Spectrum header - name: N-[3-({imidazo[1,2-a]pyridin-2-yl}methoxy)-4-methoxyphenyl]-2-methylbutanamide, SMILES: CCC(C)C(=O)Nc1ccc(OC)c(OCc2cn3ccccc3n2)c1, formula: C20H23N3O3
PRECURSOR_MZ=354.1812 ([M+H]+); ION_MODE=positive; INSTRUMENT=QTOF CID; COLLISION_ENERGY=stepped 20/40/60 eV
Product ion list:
mass_to_charge <- c(131.0611, 354.1826, 105.0454, 336.1718, 270.1243, 78.0347)
i <- c(100.0, 63.4, 22.7, 14.9, 13.2, 4.0)
assignment <- c("C8H7N2+", "C20H24N3O3+", NA, "C20H22N3O2+", "C15H16N3O2+", NA)
CCS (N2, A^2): 183.3
